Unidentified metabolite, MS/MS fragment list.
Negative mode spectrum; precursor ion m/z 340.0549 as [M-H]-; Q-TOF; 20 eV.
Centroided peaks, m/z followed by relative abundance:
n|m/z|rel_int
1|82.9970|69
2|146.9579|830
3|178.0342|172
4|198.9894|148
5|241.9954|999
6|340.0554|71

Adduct [M-H]- -> M = 340.0549 + 1.0073 = 341.0622 Da
Candidate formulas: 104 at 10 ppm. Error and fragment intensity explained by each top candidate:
C12H15N5O3S2 +1.6 ppm, 100%
C9H16FN5O4S2 -1.8 ppm, 100%
C10H20N3O4PS2 -3.2 ppm, 100%
Coverage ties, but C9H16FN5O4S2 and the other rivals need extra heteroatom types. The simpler C12H15N5O3S2 is right (+1.6 ppm; RDBE 8).
Subformula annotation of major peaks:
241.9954 C9H8NO3S2-, loss of C3H6N4
198.9894 C8H7O2S2-, loss of C4H7N5O
178.0342 C9H8NOS-, loss of C3H6N4O2S
146.9579 C4H3O2S2-, loss of C8H11N5O
82.9970 C4H3S-, loss of C8H11N5O3S
Substructures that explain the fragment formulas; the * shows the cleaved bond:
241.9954 *C(=O)NC1CC(C)S(=O)(=O)c2sccc21
198.9894 *C1CC(C)S(=O)(=O)c2sccc21
146.9579 *c1ccsc1S(*)(=O)=O
82.9970 *c1ccsc1*
Candidate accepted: CC1CC(NC(=O)Nc2cn(C)nn2)c2ccsc2S1(=O)=O, C12H15N5O3S2.
